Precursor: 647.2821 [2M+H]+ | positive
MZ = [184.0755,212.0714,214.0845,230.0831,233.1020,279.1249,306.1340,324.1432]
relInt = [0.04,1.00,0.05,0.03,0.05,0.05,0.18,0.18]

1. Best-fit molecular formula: C17H17N5O2
2. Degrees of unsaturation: 12
3. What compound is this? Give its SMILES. Cc1nc(NC(=O)c2cccc(OCc3cccnc3)c2)nn1C
4. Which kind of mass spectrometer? Bruker timsTOF Pro 2
5. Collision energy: 60 eV
6. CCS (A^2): 232.2
